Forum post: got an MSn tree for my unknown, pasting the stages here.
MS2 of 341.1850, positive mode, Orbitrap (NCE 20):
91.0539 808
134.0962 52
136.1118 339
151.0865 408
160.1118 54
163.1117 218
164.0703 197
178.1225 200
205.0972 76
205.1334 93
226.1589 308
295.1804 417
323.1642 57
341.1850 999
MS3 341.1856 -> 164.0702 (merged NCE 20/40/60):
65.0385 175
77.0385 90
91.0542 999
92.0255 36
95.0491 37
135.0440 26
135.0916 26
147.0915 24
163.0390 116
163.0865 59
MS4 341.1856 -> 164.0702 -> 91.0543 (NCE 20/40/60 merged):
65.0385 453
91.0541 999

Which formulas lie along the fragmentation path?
C20H25N2O3+ -(C11H15NO)-> C9H10NO2+ -(C2H3NO2)-> C7H7+
State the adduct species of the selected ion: [M+H]+. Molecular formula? C20H24N2O3. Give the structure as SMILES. CCc1cccc(C)c1NC(=O)CC(NCc1ccccc1)C(=O)O.
